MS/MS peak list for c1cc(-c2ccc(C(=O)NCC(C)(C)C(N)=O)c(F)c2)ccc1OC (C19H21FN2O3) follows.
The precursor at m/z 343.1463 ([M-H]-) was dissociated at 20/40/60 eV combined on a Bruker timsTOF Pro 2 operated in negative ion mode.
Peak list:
Small: 131.049
Medium: 141.071 166.041 [C12H6O-] 201.073 [C13H10FO-]
Large: 141.067 [C6H9N2O2-] 181.065 [C13H9O-] 343.146 [C19H20FN2O3-]
